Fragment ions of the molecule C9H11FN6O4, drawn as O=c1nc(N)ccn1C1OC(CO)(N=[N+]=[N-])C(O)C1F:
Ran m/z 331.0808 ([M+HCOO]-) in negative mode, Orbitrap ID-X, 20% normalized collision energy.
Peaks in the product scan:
44.9977 337
110.0355 999
150.0466 311
168.0571 529
179.0455 659
198.0676 205
222.0512 501
242.0573 308
